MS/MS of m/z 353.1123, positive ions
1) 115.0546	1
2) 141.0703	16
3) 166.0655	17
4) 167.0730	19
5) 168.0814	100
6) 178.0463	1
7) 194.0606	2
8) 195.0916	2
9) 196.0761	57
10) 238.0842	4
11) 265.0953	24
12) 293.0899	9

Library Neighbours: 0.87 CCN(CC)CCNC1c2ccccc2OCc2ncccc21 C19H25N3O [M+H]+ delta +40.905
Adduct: [M+H]+
Neutral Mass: 352.1035
Formula: C17H15F3N2O3
Smiles: FC(F)(F)C(Cc1ccccc1)NC(=O)c1ccnc(C(=O)OC)c1
Instrument: Bruker timsTOF Pro 2
Collision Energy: 40 eV
